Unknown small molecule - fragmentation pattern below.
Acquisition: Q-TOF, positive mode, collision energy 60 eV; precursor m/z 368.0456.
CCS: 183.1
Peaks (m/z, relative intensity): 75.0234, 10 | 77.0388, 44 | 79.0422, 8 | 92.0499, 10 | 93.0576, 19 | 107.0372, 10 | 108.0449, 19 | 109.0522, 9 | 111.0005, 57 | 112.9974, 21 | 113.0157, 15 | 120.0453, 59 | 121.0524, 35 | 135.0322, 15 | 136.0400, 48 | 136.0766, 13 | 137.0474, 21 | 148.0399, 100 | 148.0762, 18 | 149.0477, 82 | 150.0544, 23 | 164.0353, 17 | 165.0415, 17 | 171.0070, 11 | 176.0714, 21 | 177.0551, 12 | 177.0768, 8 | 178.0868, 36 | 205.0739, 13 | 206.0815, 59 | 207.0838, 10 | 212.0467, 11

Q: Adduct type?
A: [M+H]+
Q: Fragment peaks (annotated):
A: 206.0815 C11H12NO3+; 149.0477 C8H7NO2+; 148.0399 C8H6NO2+; 120.0453 C7H6NO+; 111.0005 C6H4Cl+
Q: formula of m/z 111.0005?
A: C6H4Cl+
Q: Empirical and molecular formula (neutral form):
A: C17H15Cl2NO4
Q: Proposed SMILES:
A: O=C(COc1ccccc1Cl)Nc1cc2c(cc1Cl)OCCCO2
